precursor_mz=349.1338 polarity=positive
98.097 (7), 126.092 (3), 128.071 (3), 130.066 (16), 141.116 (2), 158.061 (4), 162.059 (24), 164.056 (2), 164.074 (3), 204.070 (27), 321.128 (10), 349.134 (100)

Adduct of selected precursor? [M+H]+. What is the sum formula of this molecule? C16H20N4O3S. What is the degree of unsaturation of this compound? 9. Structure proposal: CC1(C)CN(C(=O)Cn2cc(-c3ccccc3)nn2)CCS1(=O)=O. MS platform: Bruker timsTOF Pro 2. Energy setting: 20 eV. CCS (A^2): 185.9.
